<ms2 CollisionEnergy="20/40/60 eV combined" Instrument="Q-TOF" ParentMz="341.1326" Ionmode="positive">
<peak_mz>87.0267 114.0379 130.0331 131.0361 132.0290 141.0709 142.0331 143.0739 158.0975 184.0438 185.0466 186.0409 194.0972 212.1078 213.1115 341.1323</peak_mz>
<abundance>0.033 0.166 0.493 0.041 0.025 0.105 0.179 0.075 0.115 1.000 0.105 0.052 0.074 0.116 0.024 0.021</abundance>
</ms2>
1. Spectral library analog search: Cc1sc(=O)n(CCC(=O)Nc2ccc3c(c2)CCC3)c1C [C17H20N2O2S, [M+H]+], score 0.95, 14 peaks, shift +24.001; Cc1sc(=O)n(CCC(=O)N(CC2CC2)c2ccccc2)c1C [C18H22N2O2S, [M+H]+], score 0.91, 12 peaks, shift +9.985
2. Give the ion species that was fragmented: [M+H]+
3. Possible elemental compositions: C19H20N2O2S (+2.3 ppm), C16H18F6O (-2.5 ppm), C11H19ClF2N6O2 (+8.0 ppm), C8H17F5N6O3 (-8.5 ppm); 70 CHNOPSFCl formulas within 10 ppm
4. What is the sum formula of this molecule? C19H20N2O2S
5. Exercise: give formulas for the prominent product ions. 212.1078 C14H14NO+, 184.0438 C8H10NO2S+, 142.0331 C6H8NOS+, 130.0331 C5H8NOS+, 114.0379 C5H8NS+
6. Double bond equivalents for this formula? 11
7. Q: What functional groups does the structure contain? amide, benzene ring, thiazole
8. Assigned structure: Cc1ccc2ccccc2c1NC(=O)CCn1c(C)c(C)sc1=O
